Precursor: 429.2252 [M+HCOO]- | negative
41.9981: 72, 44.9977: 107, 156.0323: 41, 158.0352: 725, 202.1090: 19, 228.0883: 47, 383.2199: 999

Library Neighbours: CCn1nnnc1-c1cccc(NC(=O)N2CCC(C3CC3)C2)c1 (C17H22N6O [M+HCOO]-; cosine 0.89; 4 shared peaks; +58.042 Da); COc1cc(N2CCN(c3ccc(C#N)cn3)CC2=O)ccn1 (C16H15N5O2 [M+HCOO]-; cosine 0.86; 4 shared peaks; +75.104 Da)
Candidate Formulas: C20H28N6O2 (-1.0 ppm), C25H30F2O (+1.4 ppm), C12H30ClFN10O (-1.7 ppm), C17H37FN2O2S2 (-2.7 ppm), C17H34F2N2O3S (+3.1 ppm); 29 CHNOPSFCl formulas within 5 ppm
Formula: C20H28N6O2
Smiles: CN(C)c1ncn(-c2cccc(NC(=O)N3CCC(C4CCOCC4)C3)c2)n1
Instrument: Orbitrap ID-X
Collision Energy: stepped or merged NCE 15/20/60
